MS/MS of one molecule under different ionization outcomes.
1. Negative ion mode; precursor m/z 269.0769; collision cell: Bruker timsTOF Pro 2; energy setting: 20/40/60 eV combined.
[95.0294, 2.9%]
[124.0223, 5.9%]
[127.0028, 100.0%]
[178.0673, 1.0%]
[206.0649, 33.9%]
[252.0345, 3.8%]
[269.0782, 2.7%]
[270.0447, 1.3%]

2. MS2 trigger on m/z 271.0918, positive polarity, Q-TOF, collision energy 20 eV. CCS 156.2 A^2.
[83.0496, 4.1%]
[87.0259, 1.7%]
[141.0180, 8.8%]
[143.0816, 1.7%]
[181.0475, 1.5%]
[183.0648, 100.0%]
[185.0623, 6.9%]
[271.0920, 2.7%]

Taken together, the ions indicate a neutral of 270.0842 from 269.0769 as [M-H]-, 270.0845 from 271.0918 as [M+H]+.
Formula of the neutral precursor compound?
C12H15FN2O2S
Fragment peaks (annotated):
from the [M-H]- precursor, 206.0649 C11H12NOS-; 127.0028 C6H4FS-; 124.0223 C6H6NS-
Canonical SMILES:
CC(C)C(Sc1ccccc1F)C(=O)NC(N)=O
Molecule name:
{2-[(2-fluorophenyl)sulfanyl]-3-methylbutanoyl}urea
